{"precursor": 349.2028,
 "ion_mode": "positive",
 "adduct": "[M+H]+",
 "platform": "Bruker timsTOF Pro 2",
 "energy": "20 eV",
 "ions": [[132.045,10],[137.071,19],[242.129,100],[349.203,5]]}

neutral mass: 348.1950
formula: C21H24N4O
smiles: Cc1nn(C)c(C)c1C(=O)Nc1ccccc1CN(C)c1ccccc1
